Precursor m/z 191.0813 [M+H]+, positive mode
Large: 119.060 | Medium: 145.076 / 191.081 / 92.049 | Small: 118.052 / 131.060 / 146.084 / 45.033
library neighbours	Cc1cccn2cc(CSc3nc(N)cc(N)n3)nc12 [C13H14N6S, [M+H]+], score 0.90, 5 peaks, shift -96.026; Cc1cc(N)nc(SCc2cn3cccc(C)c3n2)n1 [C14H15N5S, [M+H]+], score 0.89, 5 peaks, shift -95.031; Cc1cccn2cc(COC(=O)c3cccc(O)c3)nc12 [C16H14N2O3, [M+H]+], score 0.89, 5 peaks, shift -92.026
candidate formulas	C10H10N2O2 (-1.1 ppm), C5H11ClN6 (+3.4 ppm)
formula	C10H10N2O2
smiles	CC(C(=O)O)n1cnc2ccccc21
instrument	Orbitrap ID-X
collision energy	NCE 45
